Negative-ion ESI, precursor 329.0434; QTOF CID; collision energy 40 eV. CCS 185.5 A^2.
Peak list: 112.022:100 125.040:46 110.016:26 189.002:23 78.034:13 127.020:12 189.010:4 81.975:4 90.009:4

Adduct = [M-H]-
Neutral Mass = 330.0508
Precursor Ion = C13H14FN2O3S2-
Fragments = 189.002 C7H6FO3S-, 112.022 C5H6NS-, 90.009 C6H2O-
Formula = C13H15FN2O3S2
Rdbe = 7
Groups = methoxy; sulfonamide; benzene ring; thiazole; aryl fluoride
Smiles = COc1cc(S(=O)(=O)NCc2nc(C)c(C)s2)ccc1F
Name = N-[(4,5-dimethyl-1,3-thiazol-2-yl)methyl]-4-fluoro-3-methoxybenzene-1-sulfonamide
